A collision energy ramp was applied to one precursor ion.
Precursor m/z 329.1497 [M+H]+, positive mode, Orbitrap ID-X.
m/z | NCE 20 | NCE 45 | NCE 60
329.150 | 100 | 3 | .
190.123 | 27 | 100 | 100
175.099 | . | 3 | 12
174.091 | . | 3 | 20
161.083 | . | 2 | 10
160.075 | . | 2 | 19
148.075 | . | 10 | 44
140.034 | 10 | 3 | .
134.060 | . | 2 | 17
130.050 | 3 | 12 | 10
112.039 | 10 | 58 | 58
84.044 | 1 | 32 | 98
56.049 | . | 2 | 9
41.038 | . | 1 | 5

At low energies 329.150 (C18H21N2O4+) dominates the spectrum; 190.123 (C12H16NO+) does so at high energies.
Q: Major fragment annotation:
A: 190.123 C12H16NO+; 175.099 C11H13NO+; 174.091 C11H12NO+; 161.083 C10H11NO+; 160.075 C10H10NO+; 148.075 C9H10NO+; 134.060 C8H8NO+; 130.050 C5H8NO3+
Q: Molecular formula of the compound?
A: C18H20N2O4
Q: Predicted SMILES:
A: CC1=CC(C)(C)Nc2ccc(OC(=O)CN3C(=O)CCC3=O)cc21
